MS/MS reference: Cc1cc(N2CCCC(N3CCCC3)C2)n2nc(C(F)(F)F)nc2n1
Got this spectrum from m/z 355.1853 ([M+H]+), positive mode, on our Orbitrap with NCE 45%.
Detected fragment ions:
67.0542: 16 = C5H7+
84.0806: 4 = C5H10N+
110.0963: 5 = C7H12N+
177.0390: 7
218.0650: 13 = C7H7F3N5+
230.0651: 100 = C8H7F3N5+
256.0807: 10 = C10H9F3N5+
284.1123: 97 = C12H13F3N5+
